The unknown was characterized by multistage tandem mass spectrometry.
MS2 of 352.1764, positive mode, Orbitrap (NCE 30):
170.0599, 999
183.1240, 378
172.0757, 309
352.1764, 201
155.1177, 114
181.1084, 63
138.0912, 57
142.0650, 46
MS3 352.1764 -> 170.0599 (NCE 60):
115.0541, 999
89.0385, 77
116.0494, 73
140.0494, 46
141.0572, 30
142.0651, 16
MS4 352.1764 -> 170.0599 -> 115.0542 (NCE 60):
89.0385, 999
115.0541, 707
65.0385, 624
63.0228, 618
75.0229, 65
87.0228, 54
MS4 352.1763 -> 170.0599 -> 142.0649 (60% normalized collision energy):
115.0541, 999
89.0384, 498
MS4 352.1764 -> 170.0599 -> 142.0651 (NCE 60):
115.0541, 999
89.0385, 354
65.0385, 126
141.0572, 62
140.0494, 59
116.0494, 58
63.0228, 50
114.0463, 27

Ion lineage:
C19H22N5O2+ -(C8H14N4O)-> C11H8NO+ -(C2HNO)-> C9H7+
C19H22N5O2+ -(C8H14N4O)-> C11H8NO+ -(CO)-> C10H8N+
C19H22N5O2+ -(C8H14N4O)-> C11H8NO+ -(CO)-> C10H8N+
Adduct	[M+H]+
Formula	C19H21N5O2
Smiles	COCCn1nnc2c1CCN(C(=O)c1cnc3ccccc3c1C)C2
Name	3-[1-(2-methoxyethyl)-1H,4H,5H,6H,7H-[1,2,3]triazolo[4,5-c]pyridine-5-carbonyl]-4-methylquinoline
